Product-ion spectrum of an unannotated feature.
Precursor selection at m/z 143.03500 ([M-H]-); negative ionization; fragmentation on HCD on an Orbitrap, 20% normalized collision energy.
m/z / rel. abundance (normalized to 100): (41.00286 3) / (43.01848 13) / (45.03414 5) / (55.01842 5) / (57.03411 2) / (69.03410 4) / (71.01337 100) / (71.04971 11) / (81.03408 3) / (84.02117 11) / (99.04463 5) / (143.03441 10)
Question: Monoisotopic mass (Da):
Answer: 144.0423
Question: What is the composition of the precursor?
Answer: C6H7O4-
Question: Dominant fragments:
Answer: 99.04463 C5H7O2-, 84.02117 C4H4O2-, 71.04971 C4H7O-, 71.01337 C3H3O2-, 43.01848 C2H3O-
Question: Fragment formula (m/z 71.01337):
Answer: C3H3O2-
Question: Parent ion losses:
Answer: CO2 (carbon dioxide) to 99.04463
Question: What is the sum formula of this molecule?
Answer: C6H8O4
Question: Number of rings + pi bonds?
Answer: 3
Question: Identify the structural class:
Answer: Lipids and lipid-like molecules > Fatty Acyls > Fatty acid esters
Question: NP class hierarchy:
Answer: Fatty acids; Fatty esters
Question: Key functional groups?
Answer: carboxylic acid; ester
Question: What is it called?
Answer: Monoethyl
Question: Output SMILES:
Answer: C(=CC(=O)O)C(=O)OCC
Question: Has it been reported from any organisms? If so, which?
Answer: Vaccinium macrocarpon
